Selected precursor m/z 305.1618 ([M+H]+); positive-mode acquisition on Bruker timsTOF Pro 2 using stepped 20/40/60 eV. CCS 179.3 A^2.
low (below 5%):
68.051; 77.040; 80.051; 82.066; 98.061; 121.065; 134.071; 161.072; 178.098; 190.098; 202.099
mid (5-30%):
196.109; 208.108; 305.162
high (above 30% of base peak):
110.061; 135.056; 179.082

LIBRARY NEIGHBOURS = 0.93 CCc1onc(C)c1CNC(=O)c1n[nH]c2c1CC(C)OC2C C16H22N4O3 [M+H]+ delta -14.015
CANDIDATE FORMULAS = C7H22ClFN8O2 (+2.3 ppm), C15H20N4O3 (+3.2 ppm), C15H23ClF2N2 (+9.0 ppm), C20H20N2O (-10.0 ppm); 22 CHNOPSFCl formulas within 10 ppm
FORMULA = C15H20N4O3
FRAGMENTS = 208.108 C10H14N3O2+, 196.109 C9H14N3O2+, 179.082 C9H11N2O2+, 135.056 C7H7N2O+, 110.061 C6H8NO+
GROUPS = amide, pyrazole
SMILES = Cc1noc(C)c1CNC(=O)c1n[nH]c2c1CC(C)OC2C
